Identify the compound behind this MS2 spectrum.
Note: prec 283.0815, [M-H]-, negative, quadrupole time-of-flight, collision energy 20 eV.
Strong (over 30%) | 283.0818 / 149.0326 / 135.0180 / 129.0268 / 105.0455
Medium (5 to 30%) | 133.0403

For [M-H]- the neutral molecule weighs 283.0815 + 1.0073 = 284.0888.
Formula: C12H11F3N4O, +1.0 ppm, RDBE 8 (one of 33 candidates at 10 ppm).
Assigned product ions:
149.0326 C5H4F3N2-, loss of C7H6N2O
135.0180 C4H2F3N2-, loss of C8H8N2O
133.0403 C7H5N2O-, loss of C5H5F3N2
129.0268 C5H3F2N2-, loss of C7H7FN2O
105.0455 C6H5N2-, loss of C6H5F3N2O
Fragment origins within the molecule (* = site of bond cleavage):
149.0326 *Cn1ccc(C(F)(F)F)n1
135.0180 *n1ccc(C(F)(F)F)n1
133.0403 *C(=O)NCc1cccnc1
105.0455 *NCc1cccnc1
So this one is N-[(pyridin-3-yl)methyl]-2-[3-(trifluoromethyl)-1H-pyrazol-1-yl]acetamide, C12H11F3N4O, with SMILES O=C(Cn1ccc(C(F)(F)F)n1)NCc1cccnc1.
